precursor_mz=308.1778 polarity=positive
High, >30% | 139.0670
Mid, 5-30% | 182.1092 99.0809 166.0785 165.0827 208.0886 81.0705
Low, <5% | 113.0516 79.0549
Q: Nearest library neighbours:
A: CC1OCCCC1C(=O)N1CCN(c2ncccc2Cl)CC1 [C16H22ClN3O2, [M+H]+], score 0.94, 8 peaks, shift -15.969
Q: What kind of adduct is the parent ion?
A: [M+H]+
Q: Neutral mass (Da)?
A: 307.1696
Q: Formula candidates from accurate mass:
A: C15H27ClFNO2 (-3.0 ppm), C16H22FN3O2 (+3.0 ppm), C16H25N3OS (-4.3 ppm), C13H26FN3O2S (-8.0 ppm), C11H25N5O3S (+8.8 ppm); 17 CHNOPSFCl formulas within 10 ppm
Q: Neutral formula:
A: C16H22FN3O2
Q: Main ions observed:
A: 208.0886 C10H11FN3O+, 182.1092 C9H13FN3+, 166.0785 C8H9FN3+, 165.0827 C9H10FN2+, 139.0670 C7H8FN2+, 99.0809 C6H11O+, 81.0705 C6H9+
Q: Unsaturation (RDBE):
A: 7
Q: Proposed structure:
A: C1(C)OCCCC1C(=O)N1CCN(c2ncccc2F)CC1
Q: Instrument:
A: Bruker timsTOF Pro 2
Q: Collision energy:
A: 40 eV
